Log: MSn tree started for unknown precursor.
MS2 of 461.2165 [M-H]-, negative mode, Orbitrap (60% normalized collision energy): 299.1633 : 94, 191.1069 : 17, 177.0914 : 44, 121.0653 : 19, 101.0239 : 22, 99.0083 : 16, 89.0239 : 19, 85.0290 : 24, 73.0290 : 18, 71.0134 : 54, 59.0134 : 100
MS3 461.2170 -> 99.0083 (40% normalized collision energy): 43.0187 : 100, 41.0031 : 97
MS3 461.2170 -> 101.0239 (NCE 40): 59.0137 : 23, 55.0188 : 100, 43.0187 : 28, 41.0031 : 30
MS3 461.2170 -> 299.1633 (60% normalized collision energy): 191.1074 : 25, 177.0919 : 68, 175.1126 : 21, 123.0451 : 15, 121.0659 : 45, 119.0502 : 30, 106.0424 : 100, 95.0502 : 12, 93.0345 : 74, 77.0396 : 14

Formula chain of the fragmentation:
C25H33O8- -(C21H30O5)-> C4H3O3-
C25H33O8- -(C21H28O5)-> C4H5O3-
C25H33O8- -(C6H10O5)-> C19H23O3-
Q: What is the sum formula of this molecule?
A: C25H34O8
Q: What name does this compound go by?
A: (2r,3r,4s,5s,6r)-2-[1,7-bis(4-hydroxyphenyl)heptan-3-yloxy]-6-(hydroxymethyl)oxane-3,4,5-triol
Q: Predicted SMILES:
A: OCC1OC(OC(CCCCc2ccc(O)cc2)CCc2ccc(O)cc2)C(O)C(O)C1O
